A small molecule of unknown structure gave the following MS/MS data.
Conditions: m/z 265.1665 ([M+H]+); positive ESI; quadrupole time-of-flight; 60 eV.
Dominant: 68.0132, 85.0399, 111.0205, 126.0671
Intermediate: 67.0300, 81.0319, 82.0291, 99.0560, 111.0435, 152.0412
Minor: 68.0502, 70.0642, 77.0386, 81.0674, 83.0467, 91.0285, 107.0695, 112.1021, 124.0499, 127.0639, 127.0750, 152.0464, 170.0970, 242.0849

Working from [M+H]+: M = 265.1665 - 1.0073 = 264.1592 Da.
Tolerance 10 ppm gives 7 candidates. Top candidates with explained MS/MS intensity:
C10H21FN4O3 -2.1 ppm, 61%
C13H20N4O2 +2.3 ppm, 97%
C11H25N2O3P -4.0 ppm, 60%
C8H21ClN8 +5.5 ppm, 36%
Looks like C13H20N4O2 is the answer: fragments fit, +2.3 ppm, RDBE 6.
Fragment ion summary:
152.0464 C6H6N3O2+, loss of C7H15N
126.0671 C5H8N3O+, loss of C8H13NO
99.0560 C4H7N2O+, loss of C9H14N2O
82.0291 C4H4NO+, loss of C9H17N3O
67.0300 C3H3N2+, loss of C10H18N2O2
Annotation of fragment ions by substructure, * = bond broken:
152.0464 *C(=O)Nc1cc(OC)ncn1
126.0671 *Nc1cc(OC)ncn1
99.0560 *NC(=O)N(C)C(*)C
82.0291 *C(=O)N(C)C(*)C
Structure: COc1cc(NC(=O)N(C)C(C)C2(C)CC2)ncn1 (C13H20N4O2).
